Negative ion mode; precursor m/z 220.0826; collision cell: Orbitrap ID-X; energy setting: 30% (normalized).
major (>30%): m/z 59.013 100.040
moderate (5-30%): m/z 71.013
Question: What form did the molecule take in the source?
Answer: [M-H]-
Question: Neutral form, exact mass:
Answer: 221.0899
Question: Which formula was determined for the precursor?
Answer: C8H14NO6-
Question: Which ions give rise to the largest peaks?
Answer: 100.040 C4H6NO2-, 71.013 C3H3O2-, 59.013 C2H3O2-
Question: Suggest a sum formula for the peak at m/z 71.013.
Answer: C3H3O2-
Question: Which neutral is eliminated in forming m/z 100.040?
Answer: C4H8O4
Question: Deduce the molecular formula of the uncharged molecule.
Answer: C8H15NO6
Question: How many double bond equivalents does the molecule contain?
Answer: 2
Question: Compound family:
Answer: Organic oxygen compounds / Organooxygen compounds
Question: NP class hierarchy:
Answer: Carbohydrates > Aminosugars and aminoglycosides > Aminosugars
Question: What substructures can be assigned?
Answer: amide; aldehyde; alcohol
Question: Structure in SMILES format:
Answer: CC(=O)NC(C=O)C(O)C(O)C(O)CO
